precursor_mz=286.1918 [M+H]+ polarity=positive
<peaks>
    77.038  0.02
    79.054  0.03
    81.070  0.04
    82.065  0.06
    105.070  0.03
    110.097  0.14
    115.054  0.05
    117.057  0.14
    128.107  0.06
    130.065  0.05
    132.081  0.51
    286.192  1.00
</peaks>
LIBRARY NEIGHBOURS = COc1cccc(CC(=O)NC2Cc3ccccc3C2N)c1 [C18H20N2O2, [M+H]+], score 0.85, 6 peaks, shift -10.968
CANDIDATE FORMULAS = C9H25ClFN7 (+0.4 ppm), C17H23N3O (+1.4 ppm), C14H24FN3O2 (-2.6 ppm), C16H28ClNO (-5.0 ppm); 10 CHNOPSFCl formulas within 10 ppm
FORMULA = C17H23N3O
FRAGMENTS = 132.081 C9H10N+; 130.065 C9H8N+; 117.057 C8H7N+; 115.054 C9H7+; 110.097 C7H12N+; 82.065 C5H8N+; 81.070 C6H9+
SMILES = O=C(NC1CN2CCC1CC2)C1CCNc2ccccc21
INSTRUMENT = Bruker timsTOF Pro 2
COLLISION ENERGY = stepped 20/40/60 eV
CCS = 171.4
